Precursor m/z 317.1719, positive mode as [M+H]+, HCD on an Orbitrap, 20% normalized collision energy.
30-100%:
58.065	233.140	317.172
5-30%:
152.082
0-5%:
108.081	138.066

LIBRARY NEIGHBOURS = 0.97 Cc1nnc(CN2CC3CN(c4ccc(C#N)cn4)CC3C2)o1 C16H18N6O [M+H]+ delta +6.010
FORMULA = C15H20N6O2
SMILES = C12CN(Cc3nc(C)no3)CC1CN(c1nccc(OC)n1)C2
